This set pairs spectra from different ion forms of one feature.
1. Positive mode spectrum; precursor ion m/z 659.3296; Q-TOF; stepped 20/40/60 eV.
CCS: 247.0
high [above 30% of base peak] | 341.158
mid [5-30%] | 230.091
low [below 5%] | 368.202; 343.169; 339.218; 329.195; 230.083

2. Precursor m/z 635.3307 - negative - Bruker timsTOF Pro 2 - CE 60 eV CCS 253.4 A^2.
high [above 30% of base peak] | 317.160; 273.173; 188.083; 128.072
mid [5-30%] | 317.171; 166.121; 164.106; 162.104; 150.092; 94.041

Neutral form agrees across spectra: 318.1702 from 659.3296 as [2M+Na]+, 318.1690 from 635.3307 as [2M-H]-.
Formula: C16H22N4O3
Fragments: from the [2M+Na]+ precursor, 341.158 C16H22N4NaO3+; 230.091 C12H12N3O2+
Smiles: O=C(O)C1CCCCN1C(=O)C1CCN(c2cnccn2)CC1
